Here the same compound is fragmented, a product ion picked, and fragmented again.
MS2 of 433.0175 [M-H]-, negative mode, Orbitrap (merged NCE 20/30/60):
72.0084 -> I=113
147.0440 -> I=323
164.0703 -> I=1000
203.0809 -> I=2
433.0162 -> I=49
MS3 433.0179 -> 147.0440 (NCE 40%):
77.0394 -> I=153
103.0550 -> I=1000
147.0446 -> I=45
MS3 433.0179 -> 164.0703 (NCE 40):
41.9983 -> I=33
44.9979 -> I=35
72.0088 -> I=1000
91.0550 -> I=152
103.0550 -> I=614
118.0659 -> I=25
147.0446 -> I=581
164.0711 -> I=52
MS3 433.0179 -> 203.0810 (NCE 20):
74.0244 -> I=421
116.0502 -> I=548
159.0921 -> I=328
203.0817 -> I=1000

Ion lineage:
C20H15Cl2N2O3S- -(C11H8Cl2N2OS)-> C9H7O2-
1. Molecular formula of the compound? C20H16Cl2N2O3S
2. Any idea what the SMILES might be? O=C(Cc1csc(-c2c(Cl)cccc2Cl)n1)NC(Cc1ccccc1)C(=O)O
